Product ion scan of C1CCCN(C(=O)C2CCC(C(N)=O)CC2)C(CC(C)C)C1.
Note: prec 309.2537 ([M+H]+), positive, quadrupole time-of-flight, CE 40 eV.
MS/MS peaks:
{309.253, 17} = C18H33N2O2+;{291.244, 18} = C18H31N2O+;{264.233, 16} = C17H30NO+;{156.175, 38} = C10H22N+;{137.060, 69} = C8H9O2+;{136.076, 27} = C8H10NO+;
{126.092, 100} = C7H12NO+;{109.065, 65} = C7H9O+;{108.081, 25} = C7H10N+;{83.086, 52} = C6H11+;{81.070, 83} = C6H9+;{79.054, 27} = C6H7+
Ion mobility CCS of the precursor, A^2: 178.8
